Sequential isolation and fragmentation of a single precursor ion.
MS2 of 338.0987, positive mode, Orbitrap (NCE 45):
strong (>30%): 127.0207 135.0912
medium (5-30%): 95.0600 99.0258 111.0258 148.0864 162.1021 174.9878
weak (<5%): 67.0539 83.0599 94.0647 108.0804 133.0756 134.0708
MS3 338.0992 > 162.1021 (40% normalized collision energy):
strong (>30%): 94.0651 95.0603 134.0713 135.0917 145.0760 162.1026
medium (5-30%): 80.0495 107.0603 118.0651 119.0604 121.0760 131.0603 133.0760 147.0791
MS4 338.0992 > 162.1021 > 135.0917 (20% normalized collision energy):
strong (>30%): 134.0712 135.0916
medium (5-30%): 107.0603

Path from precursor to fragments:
C15H20N3O2S2+ -(C6H8O2S2)-> C9H12N3+ -(CHN)-> C8H11N2+
{"adduct": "[M+H]+", "formula": "C15H19N3O2S2", "smiles": "Cc1cc(C)c(S(=O)(=O)N2CCC=C(c3cnn(C)c3)C2)s1"}
